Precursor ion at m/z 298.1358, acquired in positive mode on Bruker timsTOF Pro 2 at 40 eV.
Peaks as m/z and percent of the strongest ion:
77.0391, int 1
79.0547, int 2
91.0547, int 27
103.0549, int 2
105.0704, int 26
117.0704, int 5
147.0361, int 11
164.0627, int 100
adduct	[M+H]+
neutral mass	297.1277
fragments	164.0627 C8H7FN3+; 147.0361 C8H4FN2+; 117.0704 C9H9+; 105.0704 C8H9+; 91.0547 C7H7+
formula	C17H16FN3O
rdbe	11
smiles	Fc1ccc2ncnc(NC(CCO)c3ccccc3)c2c1
